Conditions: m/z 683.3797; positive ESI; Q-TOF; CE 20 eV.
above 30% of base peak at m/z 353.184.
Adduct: [2M+Na]+
Formula: C19H26N2O3
Fragments: 353.184 C19H26N2NaO3+
Rdbe: 8
